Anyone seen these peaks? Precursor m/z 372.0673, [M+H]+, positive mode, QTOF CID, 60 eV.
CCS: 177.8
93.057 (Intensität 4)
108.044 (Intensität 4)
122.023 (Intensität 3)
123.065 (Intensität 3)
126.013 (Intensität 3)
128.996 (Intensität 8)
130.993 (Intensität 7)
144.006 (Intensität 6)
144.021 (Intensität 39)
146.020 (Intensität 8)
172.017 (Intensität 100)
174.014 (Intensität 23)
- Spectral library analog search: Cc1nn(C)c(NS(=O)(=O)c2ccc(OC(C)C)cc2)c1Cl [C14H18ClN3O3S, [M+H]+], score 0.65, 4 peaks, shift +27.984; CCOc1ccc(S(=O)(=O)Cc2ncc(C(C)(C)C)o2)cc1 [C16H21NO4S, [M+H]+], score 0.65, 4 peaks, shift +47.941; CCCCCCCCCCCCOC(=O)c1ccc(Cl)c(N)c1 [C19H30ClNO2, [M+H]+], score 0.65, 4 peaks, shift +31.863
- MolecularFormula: C16H18ClNO5S
- Write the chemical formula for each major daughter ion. 144.021 C6H7ClNO+
- Which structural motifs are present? methoxy; aniline nitrogen; sulfonamide; benzene ring; aryl chloride
- Assigned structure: COc1cc(NS(=O)(=O)c2cc(C)ccc2OC)c(OC)cc1Cl
